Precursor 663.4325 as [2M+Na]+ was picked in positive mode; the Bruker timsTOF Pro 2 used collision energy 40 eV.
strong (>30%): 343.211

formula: C17H28N4O2
fragments: 343.211 C17H28N4NaO2+
